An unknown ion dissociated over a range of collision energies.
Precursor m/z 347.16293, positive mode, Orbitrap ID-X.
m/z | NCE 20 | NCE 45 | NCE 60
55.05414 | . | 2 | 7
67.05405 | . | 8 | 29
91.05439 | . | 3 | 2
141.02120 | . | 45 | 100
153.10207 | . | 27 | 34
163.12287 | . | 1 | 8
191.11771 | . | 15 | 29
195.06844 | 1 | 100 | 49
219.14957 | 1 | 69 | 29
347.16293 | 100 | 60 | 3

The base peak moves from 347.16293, C18H24ClN4O+, at the lowest energy to 141.02120, C6H6ClN2+, at the highest.
Adduct	[M+H]+
Formula	C18H23ClN4O
Smiles	CC(C)(C)c1ccc(=O)n(C2CCN(c3ccncc3Cl)CC2)n1
